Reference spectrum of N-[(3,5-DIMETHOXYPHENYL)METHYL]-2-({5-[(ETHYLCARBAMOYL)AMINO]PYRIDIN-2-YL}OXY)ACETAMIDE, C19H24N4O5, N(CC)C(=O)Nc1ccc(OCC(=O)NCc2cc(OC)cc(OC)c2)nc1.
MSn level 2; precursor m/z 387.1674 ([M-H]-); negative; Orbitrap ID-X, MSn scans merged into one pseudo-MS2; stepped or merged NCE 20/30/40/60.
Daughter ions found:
strong (>30%): 108.0324 123.0557
medium (5-30%): 41.9982 52.0190 179.0686 208.0970 316.1282
weak (<5%): 70.0294
